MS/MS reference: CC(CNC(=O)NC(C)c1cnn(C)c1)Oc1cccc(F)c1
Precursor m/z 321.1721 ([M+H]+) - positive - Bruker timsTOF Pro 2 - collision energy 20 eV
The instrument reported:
[{83.0611, 142} {101.0715, 202} {109.0765, 1000} {152.0822, 88} {170.0979, 116} {239.1195, 26} {321.1727, 81}]
